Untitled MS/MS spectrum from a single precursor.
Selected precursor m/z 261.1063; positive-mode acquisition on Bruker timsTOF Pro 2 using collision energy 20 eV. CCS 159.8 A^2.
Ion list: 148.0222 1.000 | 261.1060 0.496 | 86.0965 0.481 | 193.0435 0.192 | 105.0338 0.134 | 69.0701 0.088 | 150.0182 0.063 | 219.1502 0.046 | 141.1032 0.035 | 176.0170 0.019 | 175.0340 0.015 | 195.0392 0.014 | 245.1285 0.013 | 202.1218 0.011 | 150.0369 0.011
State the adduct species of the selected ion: [M+H]+
From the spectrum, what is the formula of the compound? C14H16N2OS
Elucidated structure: C(#N)c1ccccc1SCC(=O)NCC1CCC1
